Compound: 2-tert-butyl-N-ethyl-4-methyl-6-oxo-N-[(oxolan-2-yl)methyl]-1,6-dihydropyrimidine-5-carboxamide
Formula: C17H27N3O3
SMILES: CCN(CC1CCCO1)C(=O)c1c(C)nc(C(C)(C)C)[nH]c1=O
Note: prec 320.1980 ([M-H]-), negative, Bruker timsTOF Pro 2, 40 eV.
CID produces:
dominant (above 30% of base peak): [165.104 [C9H13N2O-], 191.083 [C10H11N2O2-], 236.140 [C12H18N3O2-], 320.197 [C17H26N3O3-]]
intermediate (5-30%): [136.100, 164.097 [C9H12N2O-], 276.139 [C14H18N3O3-], 292.165 [C15H22N3O3-]]
Ion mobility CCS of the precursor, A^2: 263.4
